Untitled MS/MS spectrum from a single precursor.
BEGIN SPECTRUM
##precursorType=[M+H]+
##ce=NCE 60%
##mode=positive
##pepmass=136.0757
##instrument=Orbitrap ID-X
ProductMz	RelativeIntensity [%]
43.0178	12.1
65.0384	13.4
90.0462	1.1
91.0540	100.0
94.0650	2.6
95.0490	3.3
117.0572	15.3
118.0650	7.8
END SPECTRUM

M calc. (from [M+H]+): 136.0757 - 1.0073 = 135.0684 Da
We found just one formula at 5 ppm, C8H9NO, with +0.1 ppm error and RDBE 5.
Interpreting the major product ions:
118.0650 C8H8N+, loss of water (H2O)
117.0572 C8H7N+, loss of H3O
91.0540 C7H7+, loss of CH3NO
43.0178 C2H3O+, loss of C6H7N
Annotated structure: 2'-Aminoacetophenone (C8H9NO), CC(=O)c1ccccc1N
